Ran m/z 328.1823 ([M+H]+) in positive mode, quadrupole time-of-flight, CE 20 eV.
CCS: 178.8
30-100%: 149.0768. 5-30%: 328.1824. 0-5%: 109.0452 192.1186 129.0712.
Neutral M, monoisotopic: 327.1747. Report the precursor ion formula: C19H23FN3O+. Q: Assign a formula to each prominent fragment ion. 149.0768 C10H10F+. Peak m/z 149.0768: C10H10F+. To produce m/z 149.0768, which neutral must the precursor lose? C9H13N3O. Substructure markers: 109.0452 = fluorobenzyl. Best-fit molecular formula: C19H22FN3O. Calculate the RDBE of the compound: 10. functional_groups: amide, tertiary amine, benzene ring, pyridine, aryl fluoride. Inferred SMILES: CN(CC(=O)NCc1cccnc1)C(c1ccc(F)cc1)C1CC1.
